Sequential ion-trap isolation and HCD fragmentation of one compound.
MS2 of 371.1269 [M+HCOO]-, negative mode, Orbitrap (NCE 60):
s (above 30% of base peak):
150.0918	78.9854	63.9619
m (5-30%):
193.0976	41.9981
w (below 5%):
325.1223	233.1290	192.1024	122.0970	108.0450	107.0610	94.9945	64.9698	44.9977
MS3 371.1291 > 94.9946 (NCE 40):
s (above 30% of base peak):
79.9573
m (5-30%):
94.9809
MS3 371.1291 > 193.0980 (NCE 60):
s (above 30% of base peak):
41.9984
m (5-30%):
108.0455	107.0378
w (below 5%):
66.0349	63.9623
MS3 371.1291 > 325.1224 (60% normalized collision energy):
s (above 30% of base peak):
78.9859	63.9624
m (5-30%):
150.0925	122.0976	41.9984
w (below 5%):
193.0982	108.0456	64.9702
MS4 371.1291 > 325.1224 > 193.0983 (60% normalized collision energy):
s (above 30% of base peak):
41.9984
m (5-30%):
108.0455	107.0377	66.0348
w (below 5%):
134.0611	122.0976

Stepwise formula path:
C16H23N2O6S- -(C6H10O4S)-> C10H13N2O2-
C16H23N2O6S- -(CH2O2)-> C15H21N2O4S- -(C5H8O2S)-> C10H13N2O2-
State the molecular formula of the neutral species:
C15H22N2O4S
Tentative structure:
CC(C)Cc1cc(C(=O)NC2(C)CCS(=O)(=O)C2)cc(=O)[nH]1
